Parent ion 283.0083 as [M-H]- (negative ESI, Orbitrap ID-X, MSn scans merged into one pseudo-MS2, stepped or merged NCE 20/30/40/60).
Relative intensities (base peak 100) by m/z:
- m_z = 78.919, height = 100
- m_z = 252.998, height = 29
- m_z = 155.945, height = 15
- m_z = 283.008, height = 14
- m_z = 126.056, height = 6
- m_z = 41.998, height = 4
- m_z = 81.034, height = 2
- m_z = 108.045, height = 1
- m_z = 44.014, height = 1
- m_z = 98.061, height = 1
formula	C11H13BrN2O2
smiles	O=C(NC1(CCO)CC1)c1ccncc1Br
